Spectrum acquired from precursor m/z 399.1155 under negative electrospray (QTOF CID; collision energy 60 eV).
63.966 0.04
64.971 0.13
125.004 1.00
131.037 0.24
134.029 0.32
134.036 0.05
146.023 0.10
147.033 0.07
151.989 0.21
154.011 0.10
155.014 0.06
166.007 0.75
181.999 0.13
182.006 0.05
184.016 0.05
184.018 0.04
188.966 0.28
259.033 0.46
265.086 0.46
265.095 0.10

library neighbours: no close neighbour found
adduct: [M-H]-
neutral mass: 400.1224
candidate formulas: C18H25ClN2O4S (+1.1 ppm), C21H21ClF4O (+2.7 ppm), C13H25FN4O5S2 (-5.7 ppm), C16H24F3O6P (-8.7 ppm); 177 CHNOPSFCl formulas within 10 ppm
formula: C18H25ClN2O4S
fragments: 166.007 C8H5ClNO-, 151.989 C7H3ClNO-, 134.029 C4H8NO2S-
smiles: c1cc(Cl)c(S(=O)(=O)N2CCCC2)cc1NC(=O)COC1CCCCC1
